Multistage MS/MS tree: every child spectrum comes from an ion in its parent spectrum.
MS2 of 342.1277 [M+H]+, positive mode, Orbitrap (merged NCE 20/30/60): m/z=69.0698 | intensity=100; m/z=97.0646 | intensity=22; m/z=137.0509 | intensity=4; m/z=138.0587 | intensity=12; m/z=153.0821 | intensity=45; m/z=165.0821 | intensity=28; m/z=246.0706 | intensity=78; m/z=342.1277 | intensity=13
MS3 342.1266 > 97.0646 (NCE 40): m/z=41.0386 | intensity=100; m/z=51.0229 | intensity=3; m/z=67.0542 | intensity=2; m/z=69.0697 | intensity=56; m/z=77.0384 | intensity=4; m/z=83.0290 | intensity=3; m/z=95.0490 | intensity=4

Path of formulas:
C15H21FN3O3S+ -(C9H12FN3O2S)-> C6H9O+
formula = C15H20FN3O3S
smiles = CN1c2ccc(F)cc2N(CCNC(=O)C2CCCC2)S1(=O)=O
